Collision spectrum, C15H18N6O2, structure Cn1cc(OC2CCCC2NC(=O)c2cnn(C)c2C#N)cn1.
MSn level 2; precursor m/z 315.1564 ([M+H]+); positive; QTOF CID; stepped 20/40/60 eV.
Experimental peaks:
- 99.056/12 C4H7N2O+
- 134.036/100 C6H4N3O+
- 151.062/6 C6H7N4O+
- 217.109/20 C11H13N4O+
- 315.157/22 C15H19N6O2+
